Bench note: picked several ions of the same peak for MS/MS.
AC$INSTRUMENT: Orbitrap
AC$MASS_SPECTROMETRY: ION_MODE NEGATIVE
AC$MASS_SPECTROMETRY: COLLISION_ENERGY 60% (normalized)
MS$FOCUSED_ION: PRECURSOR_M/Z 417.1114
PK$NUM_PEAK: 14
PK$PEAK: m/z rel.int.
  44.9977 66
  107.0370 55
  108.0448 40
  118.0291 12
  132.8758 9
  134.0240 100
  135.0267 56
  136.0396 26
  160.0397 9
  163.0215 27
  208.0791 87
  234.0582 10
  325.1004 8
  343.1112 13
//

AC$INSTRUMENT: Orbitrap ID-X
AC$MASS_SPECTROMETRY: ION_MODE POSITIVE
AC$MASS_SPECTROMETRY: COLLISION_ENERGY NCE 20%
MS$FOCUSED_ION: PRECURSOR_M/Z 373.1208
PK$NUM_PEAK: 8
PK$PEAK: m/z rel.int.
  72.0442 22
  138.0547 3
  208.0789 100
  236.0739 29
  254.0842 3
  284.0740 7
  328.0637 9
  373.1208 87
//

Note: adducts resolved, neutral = 372.1132 from 417.1114 as [M+HCOO]-; 372.1135 from 373.1208 as [M+H]+.
Question: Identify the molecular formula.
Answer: C19H20N2O4S
Question: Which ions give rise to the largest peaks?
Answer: from the [M+H]+ precursor, 328.0637 C17H14NO4S+; 284.0740 C16H14NO2S+; 236.0739 C12H14NO2S+; 208.0789 C11H14NOS+; 72.0442 C3H6NO+
Question: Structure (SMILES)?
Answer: CN(C)C(=O)c1cc2c(s1)CCC(C(=O)Nc1ccc3c(c1)OCO3)C2
Question: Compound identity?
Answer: N5-(2H-1,3-BENZODIOXOL-5-YL)-N2,N2-DIMETHYL-4,5,6,7-TETRAHYDRO-1-BENZOTHIOPHENE-2,5-DICARBOXAMIDE
